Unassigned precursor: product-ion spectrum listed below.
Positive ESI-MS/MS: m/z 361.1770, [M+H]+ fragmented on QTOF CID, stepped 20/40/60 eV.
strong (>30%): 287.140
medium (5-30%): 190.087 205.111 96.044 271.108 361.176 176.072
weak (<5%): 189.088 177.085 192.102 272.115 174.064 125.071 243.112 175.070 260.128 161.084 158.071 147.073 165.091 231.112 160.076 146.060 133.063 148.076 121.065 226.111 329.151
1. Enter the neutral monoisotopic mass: 360.1685
2. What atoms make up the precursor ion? C19H25N2O5+
3. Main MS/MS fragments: 287.140 C16H19N2O3+; 271.108 C15H15N2O3+; 205.111 C12H15NO2+; 190.087 C11H12NO2+; 96.044 C5H6NO+
4. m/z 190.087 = C11H12NO2+
5. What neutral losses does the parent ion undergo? C3H6O2 (C3H6O2 (methyl acetate or propionic acid)) to 287.140
6. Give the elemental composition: C19H24N2O5
7. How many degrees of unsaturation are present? 9
8. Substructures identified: ester; methoxy; tertiary amine; benzene ring
9. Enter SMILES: COC(=O)CC1c2cc(OC)c(OC)cc2CCN1Cc1cc(C)on1
10. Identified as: methyl 2-{6,7-dimethoxy-2-[(5-methyl-1,2-oxazol-3-yl)methyl]-1,2,3,4-tetrahydroisoquinolin-1-yl}acetate
